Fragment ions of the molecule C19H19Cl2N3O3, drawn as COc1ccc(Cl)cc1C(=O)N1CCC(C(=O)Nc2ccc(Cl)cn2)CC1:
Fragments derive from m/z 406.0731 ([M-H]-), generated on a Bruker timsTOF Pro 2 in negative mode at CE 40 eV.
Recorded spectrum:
{"mz": [111.0009,127.0069,141.0197,141.0227,246.0326,264.0430,278.0587,406.0733],
 "height": [129,1000,22,32,89,73,47,63]}
CCS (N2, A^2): 199.7
